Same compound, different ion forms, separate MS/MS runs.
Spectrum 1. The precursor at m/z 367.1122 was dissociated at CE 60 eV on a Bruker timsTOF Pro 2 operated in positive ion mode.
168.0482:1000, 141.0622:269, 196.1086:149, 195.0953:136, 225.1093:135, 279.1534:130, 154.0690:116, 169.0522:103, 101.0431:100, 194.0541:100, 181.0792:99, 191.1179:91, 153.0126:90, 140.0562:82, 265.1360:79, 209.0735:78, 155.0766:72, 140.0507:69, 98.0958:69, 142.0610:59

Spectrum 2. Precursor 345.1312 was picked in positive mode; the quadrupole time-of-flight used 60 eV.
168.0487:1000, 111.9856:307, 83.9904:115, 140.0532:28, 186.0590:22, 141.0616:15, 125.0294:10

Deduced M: 344.1230 from 367.1122 as [M+Na]+, 344.1239 from 345.1312 as [M+H]+.
Q: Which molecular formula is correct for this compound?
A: C15H24N2O3S2
Q: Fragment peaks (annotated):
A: from the [M+Na]+ precursor, 279.1534 C15H23N2OS+, 265.1360 C14H21N2OS+, 195.0953 C10H15N2S+, 181.0792 C9H13N2S+, 168.0482 C8H10NOS+
Q: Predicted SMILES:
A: CCCN(C(=O)c1csc(C(C)(C)C)n1)C1CCS(=O)(=O)C1
